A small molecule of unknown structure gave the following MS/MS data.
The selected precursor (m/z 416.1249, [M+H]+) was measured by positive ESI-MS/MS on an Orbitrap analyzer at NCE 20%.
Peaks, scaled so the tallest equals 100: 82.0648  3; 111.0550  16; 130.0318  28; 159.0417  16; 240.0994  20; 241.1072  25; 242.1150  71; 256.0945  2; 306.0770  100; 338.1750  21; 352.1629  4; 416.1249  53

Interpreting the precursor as [M+H]+ gives M = 416.1249 - 1.0073, i.e. 415.1176 Da.
5 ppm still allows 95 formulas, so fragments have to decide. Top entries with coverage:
C16H17N9O3S +0.3 ppm, 93%
C18H20F3N3O3S -0.3 ppm, 93%
C13H26N3O8PS -0.5 ppm, 93%
C12H22FN5O8S +0.8 ppm, 93%
C13H21ClF3N7OS +1.8 ppm, 92%
Coverage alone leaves C18H20F3N3O3S and C16H17N9O3S tied. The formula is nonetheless C18H20F3N3O3S (-0.3 ppm, RDBE 9).
Peak-by-peak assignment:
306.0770 C13H15F3NO2S+, loss of C5H6N2O
159.0417 C8H6F3+, loss of C10H15N3O3S
130.0318 C5H8NOS+, loss of C13H13F3N2O2
111.0550 C5H7N2O+, loss of C13H14F3NO2S
82.0648 C5H8N+, loss of C13H13F3N2O3S
Bond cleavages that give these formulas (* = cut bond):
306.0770 *CC1CCN(S(=O)(=O)Cc2cccc(C(F)(F)F)c2)C1
159.0417 *Cc1cccc(C(F)(F)F)c1
111.0550 *Oc1ccc(C)nn1
82.0648 *CC1CCN(*)C1
The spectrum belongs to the C18H20F3N3O3S compound n1nc(C)ccc1OCC1CCN(S(=O)(=O)Cc2cccc(C(F)(F)F)c2)C1.
